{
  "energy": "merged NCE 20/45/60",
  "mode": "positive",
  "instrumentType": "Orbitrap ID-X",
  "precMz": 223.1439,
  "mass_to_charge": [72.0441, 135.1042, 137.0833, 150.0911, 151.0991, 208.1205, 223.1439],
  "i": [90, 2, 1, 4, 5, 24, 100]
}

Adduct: [M]+
Formula: C12H19N2O2+
Class: Phenoxy compounds
Name: Neostigmine
Smiles: CN(C)C(=O)Oc1cccc([N+](C)(C)C)c1
